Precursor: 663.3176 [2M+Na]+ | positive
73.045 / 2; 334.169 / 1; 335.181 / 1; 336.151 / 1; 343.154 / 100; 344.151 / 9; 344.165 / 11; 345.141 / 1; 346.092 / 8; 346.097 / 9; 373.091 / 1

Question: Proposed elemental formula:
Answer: C19H20N4O
Question: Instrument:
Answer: Bruker timsTOF Pro 2
Question: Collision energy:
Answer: 40 eV
Question: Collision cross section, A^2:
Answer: 245.0
